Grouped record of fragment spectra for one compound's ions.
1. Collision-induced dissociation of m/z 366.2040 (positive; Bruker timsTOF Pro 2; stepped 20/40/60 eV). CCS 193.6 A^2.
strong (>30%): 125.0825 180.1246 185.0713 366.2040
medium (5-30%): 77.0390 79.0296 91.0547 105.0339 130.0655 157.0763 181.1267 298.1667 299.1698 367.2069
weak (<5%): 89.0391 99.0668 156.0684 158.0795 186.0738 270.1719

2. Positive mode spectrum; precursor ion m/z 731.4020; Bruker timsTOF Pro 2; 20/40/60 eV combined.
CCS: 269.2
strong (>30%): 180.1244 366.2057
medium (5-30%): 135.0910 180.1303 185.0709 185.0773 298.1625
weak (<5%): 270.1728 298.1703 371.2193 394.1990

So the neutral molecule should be 365.1967 from 366.2040 as [M+H]+; 365.1974 from 731.4020 as [2M+H]+.
MolecularFormula: C19H23N7O
Fragmentation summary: from the [M+H]+ precursor, 298.1667 C16H20N5O+; 185.0713 C11H9N2O+; 180.1246 C8H14N5+; 157.0763 C10H9N2+; 125.0825 C5H9N4+
Canonical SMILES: Cn1[nH]c(C2CCN(C(=O)c3ccc(Cn4cccn4)cc3)CC2)nc1=N
